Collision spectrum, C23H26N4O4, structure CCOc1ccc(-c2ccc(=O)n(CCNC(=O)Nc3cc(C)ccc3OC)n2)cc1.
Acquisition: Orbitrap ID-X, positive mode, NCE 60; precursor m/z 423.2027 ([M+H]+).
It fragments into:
96.0440 3
106.0648 3
123.0675 36
138.0910 47
160.0753 3
170.0598 5
186.0786 3
187.0864 15
188.0703 2
189.0657 4
198.0548 11
199.0500 4
200.0577 3
214.0736 9
215.0814 41
215.1189 2
217.0972 9
228.0892 2
243.1127 100
286.1192 2
